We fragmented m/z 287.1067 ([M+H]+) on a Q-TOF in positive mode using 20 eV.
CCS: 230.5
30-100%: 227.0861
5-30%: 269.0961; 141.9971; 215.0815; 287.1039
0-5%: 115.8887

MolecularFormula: C12H18N2O4S. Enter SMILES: COc1cc(C(=O)N(CCC(=O)O)CC(C)C)sn1.
